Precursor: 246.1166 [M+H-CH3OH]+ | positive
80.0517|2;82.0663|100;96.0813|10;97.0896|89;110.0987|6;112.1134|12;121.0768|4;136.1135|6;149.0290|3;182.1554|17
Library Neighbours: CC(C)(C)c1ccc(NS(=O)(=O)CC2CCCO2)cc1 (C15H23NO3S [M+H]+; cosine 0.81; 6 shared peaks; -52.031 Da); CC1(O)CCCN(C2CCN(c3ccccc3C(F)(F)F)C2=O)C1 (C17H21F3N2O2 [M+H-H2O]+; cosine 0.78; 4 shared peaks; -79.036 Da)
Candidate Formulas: C12H23NO4S (+2.7 ppm), C14H25Cl2N (-3.1 ppm), C13H24FNS2 (+7.6 ppm); 12 CHNOPSFCl formulas within 10 ppm
Formula: C12H23NO4S
Precursor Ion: C11H20NO3S+
Smiles: COC1(C)CCCN(S(=O)(=O)CC2CCOC2)C1
Instrument: Bruker timsTOF Pro 2
Collision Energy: stepped 20/40/60 eV
